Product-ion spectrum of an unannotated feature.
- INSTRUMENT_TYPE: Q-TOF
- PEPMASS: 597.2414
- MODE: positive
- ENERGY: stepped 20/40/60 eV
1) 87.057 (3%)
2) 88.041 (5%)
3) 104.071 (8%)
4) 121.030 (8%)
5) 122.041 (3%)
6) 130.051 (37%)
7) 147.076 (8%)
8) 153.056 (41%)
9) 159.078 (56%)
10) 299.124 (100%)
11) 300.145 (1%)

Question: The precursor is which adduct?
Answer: [2M+H]+
Question: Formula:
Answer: C13H18N2O6
Question: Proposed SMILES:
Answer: COC(=O)c1cc(CNC(=O)N(C)CCC(=O)O)oc1C
